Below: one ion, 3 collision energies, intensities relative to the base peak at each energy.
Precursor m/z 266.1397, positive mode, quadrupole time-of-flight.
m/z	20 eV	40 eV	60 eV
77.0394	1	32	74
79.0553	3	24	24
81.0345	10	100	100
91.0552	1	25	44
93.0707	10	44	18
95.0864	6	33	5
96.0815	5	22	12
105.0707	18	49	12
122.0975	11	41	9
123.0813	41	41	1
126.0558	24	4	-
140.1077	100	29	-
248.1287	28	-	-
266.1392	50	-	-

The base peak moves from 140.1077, C8H14NO+, at the lowest energy to 81.0345, C5H5O+, at the highest.
ADDUCT: [M+H]+
FRAGMENTS: 248.1287 C14H18NO3+; 140.1077 C8H14NO+; 126.0558 C6H8NO2+; 123.0813 C8H11O+; 122.0975 C8H12N+; 105.0707 C8H9+; 96.0815 C6H10N+; 95.0864 C7H11+
FORMULA: C14H19NO4
SMILES: O=C(Cc1ccoc1)NC1CC(O)C12CCOCC2
